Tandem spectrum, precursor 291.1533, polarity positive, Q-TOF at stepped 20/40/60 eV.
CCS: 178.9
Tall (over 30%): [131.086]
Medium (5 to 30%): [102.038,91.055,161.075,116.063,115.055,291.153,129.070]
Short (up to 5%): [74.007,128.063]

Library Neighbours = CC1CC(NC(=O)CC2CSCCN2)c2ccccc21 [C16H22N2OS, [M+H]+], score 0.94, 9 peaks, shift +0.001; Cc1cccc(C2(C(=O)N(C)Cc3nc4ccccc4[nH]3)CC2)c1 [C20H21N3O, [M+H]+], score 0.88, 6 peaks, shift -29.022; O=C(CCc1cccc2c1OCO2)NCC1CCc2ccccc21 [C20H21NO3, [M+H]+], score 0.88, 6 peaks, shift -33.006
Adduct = [M+H]+
Formula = C16H22N2OS
Fragments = 161.075 C6H13N2OS+; 131.086 C10H11+; 116.063 C9H8+; 102.038 C4H8NS+; 91.055 C7H7+
Diagnostic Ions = 91.055 = benzyl/tropylium
Groups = amide; secondary amine; thioether; benzene ring
Smiles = N1CCSCC1CC(=O)NC1CCc2c(C)cccc21
